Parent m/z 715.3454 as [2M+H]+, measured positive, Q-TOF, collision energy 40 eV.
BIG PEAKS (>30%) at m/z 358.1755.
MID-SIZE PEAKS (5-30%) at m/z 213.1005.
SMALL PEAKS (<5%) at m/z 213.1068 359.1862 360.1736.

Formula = C19H23N3O4
Smiles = Cc1ccc(C)c(-n2ncc(C(=O)N3CCOC(CC(=O)O)C3)c2C)c1
Name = 2-{4-[1-(2,5-dimethylphenyl)-5-methyl-1H-pyrazole-4-carbonyl]morpholin-2-yl}acetic acid
